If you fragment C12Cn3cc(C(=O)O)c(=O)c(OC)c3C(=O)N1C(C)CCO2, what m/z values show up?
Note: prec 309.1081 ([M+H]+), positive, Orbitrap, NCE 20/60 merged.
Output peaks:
154.014 26
168.029 54
171.016 78
191.045 85
210.040 24
214.035 60
263.103 95
309.108 999
